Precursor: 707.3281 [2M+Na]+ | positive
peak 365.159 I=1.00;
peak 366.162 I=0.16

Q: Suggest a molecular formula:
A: C18H22N4O3
Q: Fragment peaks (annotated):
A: 365.159 C18H22N4NaO3+
Q: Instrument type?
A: Bruker timsTOF Pro 2
Q: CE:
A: 40 eV
Q: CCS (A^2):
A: 253.7
